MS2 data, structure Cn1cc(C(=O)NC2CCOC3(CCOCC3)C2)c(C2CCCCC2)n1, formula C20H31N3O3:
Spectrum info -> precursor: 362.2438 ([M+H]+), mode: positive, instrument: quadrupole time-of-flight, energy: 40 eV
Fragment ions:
(81.0699,6)
(82.0287,5)
(83.0604,5)
(107.0856,8)
(109.0401,20)
(125.0967,5)
(126.0667,8)
(165.1394,13)
(173.1082,20)
(191.1186,100)
(208.1449,27)
(362.2436,42)
CCS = 203.1
